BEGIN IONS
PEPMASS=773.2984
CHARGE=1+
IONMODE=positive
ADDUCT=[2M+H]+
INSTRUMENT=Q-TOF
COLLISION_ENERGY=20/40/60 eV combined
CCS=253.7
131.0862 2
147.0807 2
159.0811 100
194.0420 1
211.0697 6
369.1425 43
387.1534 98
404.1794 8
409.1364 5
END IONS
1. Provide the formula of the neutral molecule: C18H21F3N2O4
2. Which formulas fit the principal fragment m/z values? 369.1425 C18H20F3N2O3+, 211.0697 C7H10F3N2O2+
3. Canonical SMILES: Cc1cccc(CC(CNC(=O)C2CC(=O)N(CC(F)(F)F)C2)C(=O)O)c1
